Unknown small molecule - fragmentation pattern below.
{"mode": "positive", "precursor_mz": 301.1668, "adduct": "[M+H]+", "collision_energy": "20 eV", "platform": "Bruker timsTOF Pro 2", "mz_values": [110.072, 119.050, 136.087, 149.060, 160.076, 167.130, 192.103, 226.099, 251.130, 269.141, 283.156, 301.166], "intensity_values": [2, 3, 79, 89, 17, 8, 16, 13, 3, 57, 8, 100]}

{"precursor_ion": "C16H21N4O2+", "fragments": "269.141 C15H17N4O+; 192.103 C11H14NO2+; 160.076 C10H10NO+; 149.060 C9H9O2+; 136.087 C7H10N3+", "neutral_losses": "CH4O (methanol) to 269.141", "formula": "C16H20N4O2", "smiles": "COCc1ccccc1C(=O)NCCNc1ccc(C)nn1"}
